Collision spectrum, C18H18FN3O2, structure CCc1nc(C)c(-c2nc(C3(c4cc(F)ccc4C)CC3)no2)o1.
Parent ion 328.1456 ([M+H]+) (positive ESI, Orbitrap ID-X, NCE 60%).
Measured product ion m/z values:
mz,intensity
42.0336,26
56.0491,17
82.0647,73
109.0443,45
110.0595,41
137.0704,13
146.0344,100
180.0766,13
